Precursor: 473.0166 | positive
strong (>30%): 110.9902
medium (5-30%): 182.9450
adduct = [M+H]+
formula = C21H17BrN2O4S
fragments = 110.9902 C5H3OS+
rdbe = 14
smiles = O(CC)c1cc(C=NNC(=O)c2ccc(Br)cc2)ccc1OC(=O)c1cccs1
instrument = Orbitrap ID-X
collision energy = 60% (normalized)
